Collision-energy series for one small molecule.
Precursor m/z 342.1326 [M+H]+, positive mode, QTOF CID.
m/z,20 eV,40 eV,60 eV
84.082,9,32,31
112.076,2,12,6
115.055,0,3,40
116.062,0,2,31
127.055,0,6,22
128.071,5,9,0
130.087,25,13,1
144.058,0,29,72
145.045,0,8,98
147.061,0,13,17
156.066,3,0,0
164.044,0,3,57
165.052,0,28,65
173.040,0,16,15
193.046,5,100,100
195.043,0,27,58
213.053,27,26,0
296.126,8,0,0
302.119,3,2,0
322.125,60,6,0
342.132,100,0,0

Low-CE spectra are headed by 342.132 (C17H19F3NO3+); high-CE spectra are headed by 193.046 (C11H7F2O+).
- Major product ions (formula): 322.125 C17H18F2NO3+, 213.053 C11H8F3O+, 195.043 C11H6F3+, 193.046 C11H7F2O+, 147.061 C10H8F+, 130.087 C6H12NO2+, 116.062 C9H8+, 112.076 C6H10NO+
- So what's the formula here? C17H18F3NO3
- SMILES: CC1(C(=O)O)CCN(C(=O)C2CC2c2ccccc2C(F)(F)F)C1
